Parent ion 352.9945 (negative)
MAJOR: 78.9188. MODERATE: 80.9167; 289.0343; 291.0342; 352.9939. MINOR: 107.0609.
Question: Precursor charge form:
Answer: [M-H]-
Question: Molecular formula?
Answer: C14H15BrN2O2S
Question: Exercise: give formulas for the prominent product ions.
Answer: 78.9188 Br-
Question: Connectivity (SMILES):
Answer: n1cccc(C)c1NS(=O)(=O)c1cc(C)c(C)cc1Br
Question: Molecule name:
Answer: 2-bromo-4,5-dimethyl-N-(3-methylpyridin-2-yl)benzene-1-sulfonamide
Question: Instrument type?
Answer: Bruker timsTOF Pro 2
Question: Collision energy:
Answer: 20/40/60 eV combined
Question: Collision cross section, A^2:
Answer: 170.6
